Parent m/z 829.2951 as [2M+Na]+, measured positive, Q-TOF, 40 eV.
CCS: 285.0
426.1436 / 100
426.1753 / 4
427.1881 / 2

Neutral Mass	403.1532
Formula	C23H21N3O4
Fragments	426.1436 C23H21N3NaO4+
